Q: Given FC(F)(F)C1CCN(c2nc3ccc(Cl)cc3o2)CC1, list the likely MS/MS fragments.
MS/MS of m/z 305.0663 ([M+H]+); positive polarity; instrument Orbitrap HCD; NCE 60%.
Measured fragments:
67.054;4% / 77.020;9% / 95.049;4% / 97.045;27% / 99.000;9% / 126.994;20% / 134.047;13% / 167.013;7% / 168.009;20% / 169.016;59% / 181.016;33% / 193.016;4% / 194.024;5% / 195.032;7% / 245.048;17% / 265.054;16% / 275.020;4% / 285.060;7% / 303.051;11% / 305.067;100%
